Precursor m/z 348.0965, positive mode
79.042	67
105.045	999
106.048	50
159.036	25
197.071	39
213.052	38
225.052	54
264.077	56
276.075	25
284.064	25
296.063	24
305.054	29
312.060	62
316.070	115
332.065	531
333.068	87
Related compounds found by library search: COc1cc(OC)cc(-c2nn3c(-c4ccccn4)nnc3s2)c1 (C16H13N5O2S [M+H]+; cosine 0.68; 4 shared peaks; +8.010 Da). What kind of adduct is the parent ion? [M+H]+. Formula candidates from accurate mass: C12H18N3O7P (+2.8 ppm), C17H12F3N3O2 (+3.1 ppm), C14H16ClF6N (+4.8 ppm), C20H11F2N3O (+6.4 ppm), C13H21Cl2F2NO3 (+7.4 ppm); 89 CHNOPSFCl formulas within 10 ppm. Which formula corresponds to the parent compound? C17H12F3N3O2. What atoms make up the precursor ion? C17H13F3N3O2+. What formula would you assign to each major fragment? 332.065 C16H9F3N3O2+, 316.070 C16H9F3N3O+, 312.060 C16H8F2N3O2+. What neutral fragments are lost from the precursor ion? CH4O (methanol) to 316.070. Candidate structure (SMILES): COc1ccccc1Oc1cc(C(F)(F)F)nc(-c2cccnc2)n1. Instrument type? Bruker timsTOF Pro 2. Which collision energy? 60 eV. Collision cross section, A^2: 180.0.
